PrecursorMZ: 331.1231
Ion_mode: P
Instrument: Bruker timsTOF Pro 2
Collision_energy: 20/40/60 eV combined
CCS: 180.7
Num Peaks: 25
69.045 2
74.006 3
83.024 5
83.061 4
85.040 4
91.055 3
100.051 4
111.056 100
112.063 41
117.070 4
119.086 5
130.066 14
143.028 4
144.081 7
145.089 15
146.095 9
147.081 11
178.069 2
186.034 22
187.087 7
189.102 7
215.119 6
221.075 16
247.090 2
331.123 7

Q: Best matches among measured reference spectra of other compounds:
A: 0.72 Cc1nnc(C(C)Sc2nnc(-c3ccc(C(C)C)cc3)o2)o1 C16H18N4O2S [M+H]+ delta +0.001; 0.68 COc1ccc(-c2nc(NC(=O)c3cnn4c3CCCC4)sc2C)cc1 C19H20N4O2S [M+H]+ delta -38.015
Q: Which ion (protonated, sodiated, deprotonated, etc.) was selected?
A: [M+H]+
Q: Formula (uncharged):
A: C16H18N4O2S
Q: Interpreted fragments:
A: 221.075 C11H13N2OS+; 189.102 C11H13N2O+; 187.087 C11H11N2O+; 143.028 C5H7N2OS+; 119.086 C9H11+; 112.063 C5H8N2O+; 111.056 C5H7N2O+; 83.024 C3H3N2O+
Q: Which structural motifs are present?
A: thioether; benzene ring
Q: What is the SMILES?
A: Cc1cc(C)c(-c2nnc(SC(C)c3nnc(C)o3)o2)c(C)c1
